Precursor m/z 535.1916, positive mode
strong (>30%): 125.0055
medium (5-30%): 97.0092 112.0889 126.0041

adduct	[2M+H]+
formula	C13H17NO3S
smiles	Cc1cscc1C(=O)N(CC(C)C(=O)O)C1CC1
instrument	Bruker timsTOF Pro 2
collision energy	60 eV
